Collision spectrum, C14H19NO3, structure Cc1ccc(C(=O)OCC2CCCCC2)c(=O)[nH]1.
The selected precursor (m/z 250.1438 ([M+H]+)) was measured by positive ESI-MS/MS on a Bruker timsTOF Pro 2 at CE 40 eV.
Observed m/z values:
Mass	rel_int
80.0495	9
108.0451	16
136.0402	100
